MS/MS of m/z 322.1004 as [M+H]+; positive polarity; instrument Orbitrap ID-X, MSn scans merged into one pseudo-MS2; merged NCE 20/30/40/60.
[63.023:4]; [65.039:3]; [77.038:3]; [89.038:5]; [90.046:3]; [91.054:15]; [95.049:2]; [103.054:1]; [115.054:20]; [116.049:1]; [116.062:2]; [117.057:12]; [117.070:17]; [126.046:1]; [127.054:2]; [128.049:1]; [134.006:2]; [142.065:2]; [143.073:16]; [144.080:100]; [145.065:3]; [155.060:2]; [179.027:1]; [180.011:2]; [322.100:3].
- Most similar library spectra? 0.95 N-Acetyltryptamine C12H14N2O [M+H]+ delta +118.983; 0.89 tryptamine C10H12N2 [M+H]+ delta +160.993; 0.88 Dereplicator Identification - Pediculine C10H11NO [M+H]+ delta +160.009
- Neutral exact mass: 321.0936
- Formulas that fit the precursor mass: C9H19Cl2F2N5O (-1.1 ppm), C18H15N3OS (-1.4 ppm), C12H14F3N3O4 (-1.6 ppm); 28 CHNOPSFCl formulas within 5 ppm
- Give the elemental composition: C18H15N3OS
- SMILES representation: O=C(NCCc1c[nH]c2ccccc12)c1nc2ccccc2s1
- Substance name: N-[2-(1H-indol-3-yl)ethyl]-1,3-benzothiazole-2-carboxamide
